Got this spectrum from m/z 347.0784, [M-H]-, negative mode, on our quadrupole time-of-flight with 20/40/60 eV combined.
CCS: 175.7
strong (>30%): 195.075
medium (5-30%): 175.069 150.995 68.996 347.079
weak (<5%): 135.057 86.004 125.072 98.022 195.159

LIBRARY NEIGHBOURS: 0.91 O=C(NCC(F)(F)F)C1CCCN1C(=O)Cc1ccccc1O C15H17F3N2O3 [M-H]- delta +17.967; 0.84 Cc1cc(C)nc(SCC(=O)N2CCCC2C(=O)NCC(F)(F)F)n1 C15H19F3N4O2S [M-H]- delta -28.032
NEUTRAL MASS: 348.0852
CANDIDATE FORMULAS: C16H14F2N4OS (+0.1 ppm), C8H16ClF3N8S (-0.7 ppm), C15H16ClF3N2O2 (+1.3 ppm), C14H20O8S (-6.4 ppm), C19H10F2N4O (+9.8 ppm); 107 CHNOPSFCl formulas within 10 ppm
FORMULA: C15H16ClF3N2O2
FRAGMENTS: 195.075 C7H10F3N2O-, 175.069 C7H9F2N2O-, 150.995 C8H4ClO-, 68.996 CF3-
NAME: 1-[2-(3-chlorophenyl)acetyl]-N-(2,2,2-trifluoroethyl)pyrrolidine-2-carboxamide
SMILES: O=C(NCC(F)(F)F)C1CCCN1C(=O)Cc1cccc(Cl)c1
